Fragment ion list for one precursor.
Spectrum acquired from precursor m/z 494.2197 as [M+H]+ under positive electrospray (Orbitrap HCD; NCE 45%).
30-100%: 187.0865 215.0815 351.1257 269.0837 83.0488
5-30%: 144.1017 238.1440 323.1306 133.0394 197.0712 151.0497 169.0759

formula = C26H28FN5O4
smiles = O=C(C1CCN(c2ncccc2-c2nc(-c3cccc(F)c3)no2)CC1)N1CCC2(CC1)OCCO2
